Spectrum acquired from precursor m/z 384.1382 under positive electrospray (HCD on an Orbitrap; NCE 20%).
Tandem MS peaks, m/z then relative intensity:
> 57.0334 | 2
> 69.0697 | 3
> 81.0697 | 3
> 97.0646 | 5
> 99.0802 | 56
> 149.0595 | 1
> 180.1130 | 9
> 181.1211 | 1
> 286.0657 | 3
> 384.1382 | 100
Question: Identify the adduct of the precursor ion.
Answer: [M+H]+
Question: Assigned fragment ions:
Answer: 180.1130 C9H14N3O+, 99.0802 C6H11O+, 97.0646 C6H9O+
Question: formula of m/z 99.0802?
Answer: C6H11O+
Question: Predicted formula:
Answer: C17H22FN3O4S
Question: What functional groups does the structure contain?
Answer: sulfonamide, benzene ring, pyrazole, aryl fluoride
Question: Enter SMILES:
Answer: CCOc1ccc(S(=O)(=O)Nc2cnn(CC3CCOCC3)c2)cc1F
